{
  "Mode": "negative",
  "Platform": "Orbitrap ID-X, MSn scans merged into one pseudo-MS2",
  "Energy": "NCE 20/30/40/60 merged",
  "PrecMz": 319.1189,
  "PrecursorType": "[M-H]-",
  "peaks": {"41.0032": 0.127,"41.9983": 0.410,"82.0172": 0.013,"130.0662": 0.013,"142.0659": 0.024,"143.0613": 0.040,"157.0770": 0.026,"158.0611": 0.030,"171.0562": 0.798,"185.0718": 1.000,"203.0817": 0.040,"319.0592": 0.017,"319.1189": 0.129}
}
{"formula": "C18H16N4O2", "smiles": "Cc1cccnc1NC(=O)Cn1cnc(-c2ccccc2)cc1=O"}
